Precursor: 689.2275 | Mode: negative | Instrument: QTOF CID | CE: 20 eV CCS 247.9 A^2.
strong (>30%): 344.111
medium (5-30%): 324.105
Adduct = [2M-H]-
Formula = C19H17F2NO3
Fragments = 344.111 C19H16F2NO3-
